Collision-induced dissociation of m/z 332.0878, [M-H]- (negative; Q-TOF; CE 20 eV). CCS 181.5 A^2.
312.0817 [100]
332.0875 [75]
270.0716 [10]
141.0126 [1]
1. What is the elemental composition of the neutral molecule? C16H16FN3O2S
2. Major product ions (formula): 312.0817 C16H14N3O2S-
3. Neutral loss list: FH (hydrogen fluoride) to 312.0817
4. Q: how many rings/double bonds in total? 10
5. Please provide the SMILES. C1CN(C(=O)c2csc(NC(C)=O)n2)CC1(F)c1ccccc1
